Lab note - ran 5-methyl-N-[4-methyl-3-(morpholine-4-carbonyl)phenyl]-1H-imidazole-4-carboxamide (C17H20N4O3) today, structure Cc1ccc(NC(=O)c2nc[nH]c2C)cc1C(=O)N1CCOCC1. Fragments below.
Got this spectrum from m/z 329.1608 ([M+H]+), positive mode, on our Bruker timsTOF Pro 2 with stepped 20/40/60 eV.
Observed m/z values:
329.162 (54, C17H21N4O3+), 242.093 (424, C13H12N3O2+), 221.129 (371, C12H17N2O2+), 214.097 (52, C12H12N3O+), 187.086 (25, C11H11N2O+), 173.073 (31, C10H9N2O+), 134.060 (145, C8H8NO+), 109.040 (999, C5H5N2O+), 106.066 (105, C7H8N+), 81.045 (51, C4H5N2+)
Collision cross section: 190.5
